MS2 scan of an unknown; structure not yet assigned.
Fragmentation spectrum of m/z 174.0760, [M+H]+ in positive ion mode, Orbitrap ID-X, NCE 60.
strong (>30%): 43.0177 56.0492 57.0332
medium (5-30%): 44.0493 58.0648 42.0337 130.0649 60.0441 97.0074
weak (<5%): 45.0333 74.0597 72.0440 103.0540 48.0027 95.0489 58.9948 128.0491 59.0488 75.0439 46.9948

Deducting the [M+H]+ adduct from the precursor gives 174.0760 - 1.0073 = 173.0687 Da.
If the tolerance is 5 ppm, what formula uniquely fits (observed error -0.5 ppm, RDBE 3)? C7H11NO4
So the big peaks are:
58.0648 C3H8N+, loss of C4H4O4
57.0332 C3H5O+, loss of C4H7NO3
56.0492 C3H6N+, loss of C4H6O4
44.0493 C2H6N+, loss of C5H6O4
43.0177 C2H3O+, loss of C5H9NO3
Structural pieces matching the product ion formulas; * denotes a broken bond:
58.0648 *C1CN(*)C1
56.0492 *C1CN(*)C1
The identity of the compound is CC(=O)N1CC(OCC(=O)O)C1, formula C7H11NO4.
